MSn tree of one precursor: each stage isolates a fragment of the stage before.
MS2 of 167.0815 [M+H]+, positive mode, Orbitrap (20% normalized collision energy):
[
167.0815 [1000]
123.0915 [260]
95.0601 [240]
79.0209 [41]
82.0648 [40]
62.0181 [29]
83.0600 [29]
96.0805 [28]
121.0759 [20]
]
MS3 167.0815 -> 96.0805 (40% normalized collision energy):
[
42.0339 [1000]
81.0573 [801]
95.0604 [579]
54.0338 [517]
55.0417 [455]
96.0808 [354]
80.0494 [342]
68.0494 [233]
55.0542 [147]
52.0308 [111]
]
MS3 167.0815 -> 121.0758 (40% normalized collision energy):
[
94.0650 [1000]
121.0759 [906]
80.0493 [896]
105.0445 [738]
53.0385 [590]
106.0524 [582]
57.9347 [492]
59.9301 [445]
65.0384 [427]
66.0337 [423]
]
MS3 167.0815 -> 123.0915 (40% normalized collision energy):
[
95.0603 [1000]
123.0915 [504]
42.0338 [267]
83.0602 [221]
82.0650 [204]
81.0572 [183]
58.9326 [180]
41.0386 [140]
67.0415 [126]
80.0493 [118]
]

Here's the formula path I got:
C8H11N2O2+ -(CH2O2)-> C7H9N2+
C8H11N2O2+ -(CO2)-> C7H11N2+
1. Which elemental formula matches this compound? C8H10N2O2
2. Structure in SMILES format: Cn1ncc(C2CC2)c1C(=O)O
3. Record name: 4-cyclopropyl-1-methyl-1H-pyrazole-5-carboxylic acid
